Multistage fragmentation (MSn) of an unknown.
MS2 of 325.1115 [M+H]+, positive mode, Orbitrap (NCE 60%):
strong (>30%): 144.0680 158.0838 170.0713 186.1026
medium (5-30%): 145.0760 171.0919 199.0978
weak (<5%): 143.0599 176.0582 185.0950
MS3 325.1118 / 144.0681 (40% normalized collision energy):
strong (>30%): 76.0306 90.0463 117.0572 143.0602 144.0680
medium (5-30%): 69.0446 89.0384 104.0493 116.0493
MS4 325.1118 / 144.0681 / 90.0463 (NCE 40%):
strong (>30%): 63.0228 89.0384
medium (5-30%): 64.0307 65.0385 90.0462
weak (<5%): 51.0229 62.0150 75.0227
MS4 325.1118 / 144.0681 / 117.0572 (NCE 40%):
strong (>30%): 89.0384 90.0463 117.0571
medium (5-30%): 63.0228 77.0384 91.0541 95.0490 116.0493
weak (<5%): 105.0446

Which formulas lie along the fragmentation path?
C17H17N4OS+, minus C8H9N2OS gives C9H8N2+, minus C2H2N2 gives C7H6+
C17H17N4OS+, minus C8H9N2OS gives C9H8N2+, minus CHN gives C8H7N+
Q: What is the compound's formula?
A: C17H16N4OS
Q: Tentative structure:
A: CC(=NNC(=O)Cc1cccs1)c1ccc(-n2ccnc2)cc1
